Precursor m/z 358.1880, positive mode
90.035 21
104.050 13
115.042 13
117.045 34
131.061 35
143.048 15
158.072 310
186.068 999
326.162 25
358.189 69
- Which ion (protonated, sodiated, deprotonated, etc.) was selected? [M+H]+
- exact_mass_neutral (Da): 357.1801
- Provide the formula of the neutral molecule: C18H23N5O3
- Top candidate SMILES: COCCN1CCCN(C(=O)c2ccc(-c3ncn(C)n3)cc2)CC1=O
- Instrument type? Bruker timsTOF Pro 2
- CE: 20/40/60 eV combined
- CCS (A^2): 188.6
